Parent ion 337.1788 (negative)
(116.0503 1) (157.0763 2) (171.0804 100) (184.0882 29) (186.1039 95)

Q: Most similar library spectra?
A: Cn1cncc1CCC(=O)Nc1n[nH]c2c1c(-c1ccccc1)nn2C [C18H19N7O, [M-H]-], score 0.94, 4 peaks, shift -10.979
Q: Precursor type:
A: [M-H]-
Q: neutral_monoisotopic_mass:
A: 338.1855
Q: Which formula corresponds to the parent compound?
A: C18H22N6O
Q: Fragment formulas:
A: 186.1039 C11H12N3-, 184.0882 C11H10N3-
Q: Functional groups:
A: urea, benzene ring, imidazole, pyrazole
Q: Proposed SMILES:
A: Cc1ccccc1-c1cc(NC(=O)NCCCn2ccnc2)n(C)n1
Q: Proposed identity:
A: 1-[3-(1H-imidazol-1-yl)propyl]-3-[1-methyl-3-(2-methylphenyl)-1H-pyrazol-5-yl]urea
Q: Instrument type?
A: Bruker timsTOF Pro 2
Q: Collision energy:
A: 40 eV
Q: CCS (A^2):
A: 193.7
